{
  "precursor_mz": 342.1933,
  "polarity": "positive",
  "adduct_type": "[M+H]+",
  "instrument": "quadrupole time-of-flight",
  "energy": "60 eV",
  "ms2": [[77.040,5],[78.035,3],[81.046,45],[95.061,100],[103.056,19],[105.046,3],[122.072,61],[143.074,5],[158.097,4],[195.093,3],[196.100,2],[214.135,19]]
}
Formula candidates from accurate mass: C18H23N5O2 (+2.5 ppm), C12H25F2N5O4 (-4.2 ppm), C16H33Cl2NO2 (-8.2 ppm); 32 CHNOPSFCl formulas within 10 ppm. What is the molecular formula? C18H23N5O2. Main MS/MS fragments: 214.135 C13H16N3+, 158.097 C11H12N+, 143.074 C10H9N+, 122.072 C6H8N3+, 103.056 C8H7+, 95.061 C5H7N2+, 81.046 C4H5N2+, 77.040 C6H5+. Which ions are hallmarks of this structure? 77.040 = phenyl. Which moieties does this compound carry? amide, benzene ring, pyrimidine. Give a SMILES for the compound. CNc1nc(C)cc(C(=O)NC(Cc2ccccc2)C(=O)N(C)C)n1.
